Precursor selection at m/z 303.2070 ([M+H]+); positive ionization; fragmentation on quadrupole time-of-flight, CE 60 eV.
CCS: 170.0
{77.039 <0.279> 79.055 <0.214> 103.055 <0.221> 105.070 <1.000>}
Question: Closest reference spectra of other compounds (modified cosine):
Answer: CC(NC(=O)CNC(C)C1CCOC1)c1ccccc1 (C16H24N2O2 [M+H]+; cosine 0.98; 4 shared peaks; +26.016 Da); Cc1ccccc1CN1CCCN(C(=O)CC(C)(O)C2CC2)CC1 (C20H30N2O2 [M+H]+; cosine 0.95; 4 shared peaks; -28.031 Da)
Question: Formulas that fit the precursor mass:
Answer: C18H26N2O2 (+1.0 ppm), C15H27FN2O3 (-2.8 ppm), C16H31O3P (-4.5 ppm), C17H31ClO2 (-5.1 ppm), C16H25F3N2 (+9.1 ppm); 11 CHNOPSFCl formulas within 10 ppm
Question: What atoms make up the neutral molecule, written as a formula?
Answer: C18H26N2O2
Question: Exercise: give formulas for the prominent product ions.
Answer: 105.070 C8H9+, 103.055 C8H7+, 79.055 C6H7+, 77.039 C6H5+
Question: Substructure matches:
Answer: amide, tertiary amine, benzene ring
Question: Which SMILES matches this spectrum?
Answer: Cc1ccccc1CN1CCCN(C(=O)C2CCOC2)CC1
